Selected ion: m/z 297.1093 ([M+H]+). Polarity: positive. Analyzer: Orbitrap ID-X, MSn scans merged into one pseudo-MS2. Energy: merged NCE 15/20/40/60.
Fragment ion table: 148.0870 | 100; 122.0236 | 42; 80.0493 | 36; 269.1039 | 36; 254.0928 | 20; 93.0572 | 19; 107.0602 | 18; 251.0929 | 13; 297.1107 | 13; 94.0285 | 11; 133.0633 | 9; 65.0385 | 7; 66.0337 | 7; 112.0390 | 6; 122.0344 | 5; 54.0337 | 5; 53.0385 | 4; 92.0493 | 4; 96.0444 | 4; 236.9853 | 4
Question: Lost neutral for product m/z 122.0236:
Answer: C8H9N5
Question: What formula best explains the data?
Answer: C14H12N6O2
Question: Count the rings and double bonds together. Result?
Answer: 12
Question: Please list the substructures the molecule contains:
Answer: amide; benzene ring; pyridine
Question: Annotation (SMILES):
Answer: Cc1nnnn1-c1cccc(NC(=O)c2ccc(=O)[nH]c2)c1
Question: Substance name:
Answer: 6-hydroxy-N-[3-(5-methyl-1H-1,2,3,4-tetrazol-1-yl)phenyl]pyridine-3-carboxamide
